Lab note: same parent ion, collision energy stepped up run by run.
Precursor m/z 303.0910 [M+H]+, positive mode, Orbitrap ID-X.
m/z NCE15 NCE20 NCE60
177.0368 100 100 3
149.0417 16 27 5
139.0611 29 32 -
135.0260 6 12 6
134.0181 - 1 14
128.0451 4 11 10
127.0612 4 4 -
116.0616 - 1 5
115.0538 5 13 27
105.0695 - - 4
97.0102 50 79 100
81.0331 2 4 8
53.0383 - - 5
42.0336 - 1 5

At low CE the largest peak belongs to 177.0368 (C10H9OS+); by high CE, 97.0102 (C5H5S+) is largest.
{"fragments": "177.0368 C10H9OS+; 139.0611 C5H7N4O+; 97.0102 C5H5S+", "formula": "C14H14N4O2S", "smiles": "Cn1cc(C(=O)N(Cc2ccoc2)Cc2cccs2)nn1"}
